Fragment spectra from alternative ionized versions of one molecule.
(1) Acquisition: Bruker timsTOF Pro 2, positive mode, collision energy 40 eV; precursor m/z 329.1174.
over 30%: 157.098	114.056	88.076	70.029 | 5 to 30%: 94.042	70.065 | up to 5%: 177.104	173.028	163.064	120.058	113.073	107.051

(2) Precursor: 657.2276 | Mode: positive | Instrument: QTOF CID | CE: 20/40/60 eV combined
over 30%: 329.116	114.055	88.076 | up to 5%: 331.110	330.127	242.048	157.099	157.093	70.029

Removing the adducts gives 328.1101 from 329.1174 as [M+H]+, 328.1102 from 657.2276 as [2M+H]+.
Formula: C14H20N2O5S
Fragments: from the [M+H]+ precursor, 157.098 C7H13N2O2+; 114.056 C5H8NO2+; 88.076 C4H10NO+; 70.065 C4H8N+; 70.029 C3H4NO+
Smiles: CS(=O)(=O)c1ccc(OCCNC(=O)N2CCOCC2)cc1
